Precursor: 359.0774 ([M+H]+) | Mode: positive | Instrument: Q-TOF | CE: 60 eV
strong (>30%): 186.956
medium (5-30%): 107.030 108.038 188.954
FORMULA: C15H20BrFN2O2
SMILES: CNC(=O)C1(COC)CCCN1Cc1ccc(F)c(Br)c1
